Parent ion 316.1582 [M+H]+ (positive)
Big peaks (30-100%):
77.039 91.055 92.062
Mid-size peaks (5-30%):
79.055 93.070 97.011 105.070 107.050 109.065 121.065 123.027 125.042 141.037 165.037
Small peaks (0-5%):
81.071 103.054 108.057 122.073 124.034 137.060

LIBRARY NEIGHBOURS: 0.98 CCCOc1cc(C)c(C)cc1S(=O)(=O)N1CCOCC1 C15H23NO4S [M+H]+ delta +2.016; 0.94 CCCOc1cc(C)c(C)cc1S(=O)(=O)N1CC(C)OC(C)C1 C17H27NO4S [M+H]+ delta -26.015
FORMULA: C15H25NO4S
GROUPS: alcohol; sulfonamide; benzene ring
SMILES: CCCOc1cc(C)c(C)cc1S(=O)(=O)NC(CC)CO
NAME: N-(1-hydroxybutan-2-yl)-4,5-dimethyl-2-propoxybenzene-1-sulfonamide
INSTRUMENT: Bruker timsTOF Pro 2
COLLISION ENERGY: 60 eV
CCS: 172.1
